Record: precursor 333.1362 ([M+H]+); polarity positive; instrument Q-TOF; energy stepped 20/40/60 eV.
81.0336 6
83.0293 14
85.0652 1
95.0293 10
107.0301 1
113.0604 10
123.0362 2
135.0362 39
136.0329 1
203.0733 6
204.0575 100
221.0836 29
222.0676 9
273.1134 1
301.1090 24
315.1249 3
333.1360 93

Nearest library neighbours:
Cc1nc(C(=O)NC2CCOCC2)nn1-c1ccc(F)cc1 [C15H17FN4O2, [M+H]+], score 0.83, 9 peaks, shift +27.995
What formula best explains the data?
C16H17FN4O3
Parent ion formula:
C16H18FN4O3+
Fragment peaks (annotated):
301.1090 C15H14FN4O2+; 221.0836 C10H10FN4O+; 204.0575 C10H7FN3O+; 113.0604 C6H9O2+; 95.0293 C6H4F+
What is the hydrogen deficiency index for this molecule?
10
Substructures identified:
ester; amide; methoxy; benzene ring; aryl fluoride
Molecular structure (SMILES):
COC(=O)C1CC(NC(=O)c2nc(C)n(-c3ccc(F)cc3)n2)C1
